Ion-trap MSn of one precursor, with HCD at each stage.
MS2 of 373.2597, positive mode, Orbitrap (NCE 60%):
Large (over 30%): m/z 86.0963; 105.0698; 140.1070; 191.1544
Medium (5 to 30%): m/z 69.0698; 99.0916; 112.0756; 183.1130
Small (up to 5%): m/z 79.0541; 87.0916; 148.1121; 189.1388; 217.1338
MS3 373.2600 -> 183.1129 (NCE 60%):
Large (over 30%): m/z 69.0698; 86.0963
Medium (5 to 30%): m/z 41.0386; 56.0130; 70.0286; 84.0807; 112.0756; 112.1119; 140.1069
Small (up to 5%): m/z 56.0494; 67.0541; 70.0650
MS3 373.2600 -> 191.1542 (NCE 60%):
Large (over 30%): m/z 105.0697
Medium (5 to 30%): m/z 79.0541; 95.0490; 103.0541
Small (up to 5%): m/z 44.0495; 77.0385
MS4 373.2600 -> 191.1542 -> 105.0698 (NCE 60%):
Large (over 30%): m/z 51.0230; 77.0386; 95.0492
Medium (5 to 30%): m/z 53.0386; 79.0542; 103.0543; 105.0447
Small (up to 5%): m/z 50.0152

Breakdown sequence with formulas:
C21H33N4O2+ -(C12H18N2)-> C9H15N2O2+
C21H33N4O2+ -(C9H14N2O2)-> C12H19N2+ -(C4H10N2)-> C8H9+
Anyone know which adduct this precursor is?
[M+H]+
Formula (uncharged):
C21H32N4O2
Can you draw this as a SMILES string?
O=C(CCNC(=O)N1CCN(CCc2ccccc2)CC1)N1CCCCC1
